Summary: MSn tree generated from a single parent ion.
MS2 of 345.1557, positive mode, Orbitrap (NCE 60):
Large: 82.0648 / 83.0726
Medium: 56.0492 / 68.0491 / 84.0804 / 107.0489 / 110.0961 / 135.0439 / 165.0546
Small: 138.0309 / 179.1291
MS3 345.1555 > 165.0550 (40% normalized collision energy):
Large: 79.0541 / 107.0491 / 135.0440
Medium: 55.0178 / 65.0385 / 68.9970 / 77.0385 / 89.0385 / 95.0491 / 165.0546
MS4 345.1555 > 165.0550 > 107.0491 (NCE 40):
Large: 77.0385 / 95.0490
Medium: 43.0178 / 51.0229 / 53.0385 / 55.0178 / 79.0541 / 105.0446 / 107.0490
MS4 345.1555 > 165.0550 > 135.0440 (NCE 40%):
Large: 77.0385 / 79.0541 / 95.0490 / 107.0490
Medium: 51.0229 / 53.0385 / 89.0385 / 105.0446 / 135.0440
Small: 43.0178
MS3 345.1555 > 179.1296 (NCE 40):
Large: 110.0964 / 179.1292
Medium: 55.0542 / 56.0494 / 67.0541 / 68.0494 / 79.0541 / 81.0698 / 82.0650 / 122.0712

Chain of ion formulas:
C17H21N4O4+ -(C8H12N4O)-> C9H9O3+ -(C2H2O2)-> C7H7O+
C17H21N4O4+ -(C8H12N4O)-> C9H9O3+ -(CH2O)-> C8H7O2+
C17H21N4O4+ -(C8H6O4)-> C9H15N4+
Question: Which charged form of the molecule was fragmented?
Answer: [M+H]+
Question: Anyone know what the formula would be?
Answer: C17H20N4O4
Question: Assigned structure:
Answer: CC(Oc1ccc2c(c1)OCO2)C(=O)N1CCC(n2nccn2)CC1
